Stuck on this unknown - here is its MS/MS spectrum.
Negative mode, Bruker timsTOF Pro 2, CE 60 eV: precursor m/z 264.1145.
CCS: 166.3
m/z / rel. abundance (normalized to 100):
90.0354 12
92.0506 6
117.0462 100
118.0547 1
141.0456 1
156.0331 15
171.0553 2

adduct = [M-H]-
formula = C16H15N3O
smiles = CC(Nc1ccccc1)C(=O)Nc1cccc(C#N)c1
name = N-(3-cyanophenyl)-2-(phenylamino)propanamide
